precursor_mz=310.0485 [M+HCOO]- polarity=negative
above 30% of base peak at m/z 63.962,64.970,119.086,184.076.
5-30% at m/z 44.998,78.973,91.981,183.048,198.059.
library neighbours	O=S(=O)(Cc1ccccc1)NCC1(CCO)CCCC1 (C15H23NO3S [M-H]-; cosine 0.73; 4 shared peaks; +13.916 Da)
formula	C13H12ClNO3
instrument	Orbitrap ID-X
collision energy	60% (normalized)
